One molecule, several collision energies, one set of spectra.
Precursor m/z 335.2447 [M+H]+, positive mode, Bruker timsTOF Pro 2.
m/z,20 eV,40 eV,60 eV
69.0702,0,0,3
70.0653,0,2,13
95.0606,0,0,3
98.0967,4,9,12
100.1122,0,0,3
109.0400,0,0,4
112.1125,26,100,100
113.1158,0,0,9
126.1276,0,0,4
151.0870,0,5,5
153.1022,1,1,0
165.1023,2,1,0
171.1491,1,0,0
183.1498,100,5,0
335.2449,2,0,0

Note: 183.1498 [C10H19N2O+] is the top peak at low CE, replaced by 112.1125 [C7H14N+] once the energy is high.
formula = C18H30N4O2
smiles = c1c(C2OCCC2CNC(C)C(=O)N2CCC(C)CC2)cnn1C
name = 2-({[2-(1-methyl-1H-pyrazol-4-yl)oxolan-3-yl]methyl}amino)-1-(4-methylpiperidin-1-yl)propan-1-one
